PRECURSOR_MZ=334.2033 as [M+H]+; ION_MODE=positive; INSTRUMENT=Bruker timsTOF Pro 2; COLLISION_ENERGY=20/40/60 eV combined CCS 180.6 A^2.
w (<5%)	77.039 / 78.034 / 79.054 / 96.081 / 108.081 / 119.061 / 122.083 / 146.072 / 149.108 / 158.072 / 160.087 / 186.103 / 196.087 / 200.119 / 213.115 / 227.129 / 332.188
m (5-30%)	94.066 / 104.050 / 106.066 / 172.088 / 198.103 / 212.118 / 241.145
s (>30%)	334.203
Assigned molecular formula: C20H23N5
Assigned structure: Cc1cc(CN2CCCC(c3n[nH]c(-c4ccccc4)n3)C2)ccn1
